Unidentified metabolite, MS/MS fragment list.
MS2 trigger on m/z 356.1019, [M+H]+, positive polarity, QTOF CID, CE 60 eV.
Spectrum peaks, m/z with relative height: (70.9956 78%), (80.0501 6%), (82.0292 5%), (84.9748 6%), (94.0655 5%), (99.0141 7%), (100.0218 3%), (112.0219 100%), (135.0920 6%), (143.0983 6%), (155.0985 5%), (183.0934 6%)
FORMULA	C14H18FN5OS2
SMILES	Cc1nc(CN2CC(F)CC2CN(C)C(=O)c2cnns2)cs1
